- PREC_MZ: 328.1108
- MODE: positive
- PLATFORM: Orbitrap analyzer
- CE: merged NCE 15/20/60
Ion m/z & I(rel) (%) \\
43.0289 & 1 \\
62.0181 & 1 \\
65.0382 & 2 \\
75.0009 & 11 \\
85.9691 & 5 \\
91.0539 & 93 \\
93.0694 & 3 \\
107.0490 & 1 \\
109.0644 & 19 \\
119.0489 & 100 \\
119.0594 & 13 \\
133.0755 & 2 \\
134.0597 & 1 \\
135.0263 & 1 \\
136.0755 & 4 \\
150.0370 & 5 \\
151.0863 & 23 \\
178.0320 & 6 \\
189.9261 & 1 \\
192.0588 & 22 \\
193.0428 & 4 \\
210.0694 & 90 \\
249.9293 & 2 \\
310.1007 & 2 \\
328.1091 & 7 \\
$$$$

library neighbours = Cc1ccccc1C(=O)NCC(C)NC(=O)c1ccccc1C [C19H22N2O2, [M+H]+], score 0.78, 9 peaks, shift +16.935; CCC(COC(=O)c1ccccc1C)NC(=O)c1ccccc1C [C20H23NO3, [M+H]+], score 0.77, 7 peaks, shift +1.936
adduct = [M+H]+
formula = C17H17N3O2S
smiles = Cc1cccc(C(=O)NC(=S)NNC(=O)Cc2ccccc2)c1
